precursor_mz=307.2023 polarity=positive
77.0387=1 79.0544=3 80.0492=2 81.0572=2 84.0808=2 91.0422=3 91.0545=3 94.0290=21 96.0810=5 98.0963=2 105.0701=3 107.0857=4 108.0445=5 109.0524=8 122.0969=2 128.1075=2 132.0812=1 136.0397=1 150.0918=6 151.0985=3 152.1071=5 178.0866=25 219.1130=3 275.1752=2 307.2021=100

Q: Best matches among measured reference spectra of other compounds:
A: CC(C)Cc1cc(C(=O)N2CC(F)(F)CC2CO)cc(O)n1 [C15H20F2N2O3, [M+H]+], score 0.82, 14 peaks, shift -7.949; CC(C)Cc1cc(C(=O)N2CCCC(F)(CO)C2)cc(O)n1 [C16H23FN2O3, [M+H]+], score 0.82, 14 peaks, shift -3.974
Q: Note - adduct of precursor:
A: [M+H]+
Q: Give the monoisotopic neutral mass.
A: 306.1943
Q: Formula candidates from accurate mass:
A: C17H26N2O3 (+2.2 ppm), C16H31ClO3 (-3.8 ppm), C17H29ClF2 (+8.0 ppm); 14 CHNOPSFCl formulas within 10 ppm
Q: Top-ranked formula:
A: C17H26N2O3
Q: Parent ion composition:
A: C17H27N2O3+
Q: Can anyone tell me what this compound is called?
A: 4-[4-(methoxymethyl)piperidine-1-carbonyl]-6-(2-methylpropyl)pyridin-2-ol
Q: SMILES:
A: COCC1CCN(C(=O)c2cc(O)nc(CC(C)C)c2)CC1
Q: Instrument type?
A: Bruker timsTOF Pro 2
Q: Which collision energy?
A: stepped 20/40/60 eV
Q: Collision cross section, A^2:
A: 184.3
